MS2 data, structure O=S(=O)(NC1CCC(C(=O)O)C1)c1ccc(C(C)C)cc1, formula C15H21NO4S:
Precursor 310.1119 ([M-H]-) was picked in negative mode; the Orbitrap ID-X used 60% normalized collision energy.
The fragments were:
Dominant, > 30 %: m/z 198.0593 [C9H12NO2S-]; 134.0973
Intermediate, 5–30 %: m/z 183.0357 [C8H9NO2S-]; 118.0662; 79.9808 [H2NO2S-]; 78.9730 [HNO2S-]; 64.9699 [HO2S-]; 63.9620 [O2S-]
Minor, ≤ 5 %: m/z 182.0288 [C8H8NO2S-]; 61.9701 [NOS-]
